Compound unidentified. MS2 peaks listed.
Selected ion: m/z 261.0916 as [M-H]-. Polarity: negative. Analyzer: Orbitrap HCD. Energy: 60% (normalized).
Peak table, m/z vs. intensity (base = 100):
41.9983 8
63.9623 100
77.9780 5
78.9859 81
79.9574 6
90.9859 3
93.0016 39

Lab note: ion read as [M-H]-, so M = 261.0916 + 1.0073 = 262.0989 Da.
5 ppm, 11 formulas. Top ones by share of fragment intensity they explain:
C8H12F2N6O2 -0.4 ppm, 19%
C10H18N2O4S +0.6 ppm, 100%
C11H11FN6O +4.0 ppm, 19%
Flag: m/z 63.9623 has no C8H12F2N6O2-derived formula; C10H18N2O4S gives O2S-.
The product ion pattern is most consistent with C10H18N2O4S (mass error +0.6 ppm, RDBE 3).
Fragments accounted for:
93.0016 C2H5O2S-, loss of C8H12N2O2
90.9859 C2H3O2S-, loss of C8H14N2O2
79.9574 O3S-, loss of C10H17N2O
78.9859 CH3O2S-, loss of C9H14N2O2
77.9780 CH2O2S-, loss of C9H15N2O2
63.9623 O2S-, loss of C10H17N2O2
41.9983 CNO-, loss of C9H17NO3S; cyanate
Match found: C10H18N2O4S / O=C(NC1CCCS(=O)(=O)C1)N1CCOCC1
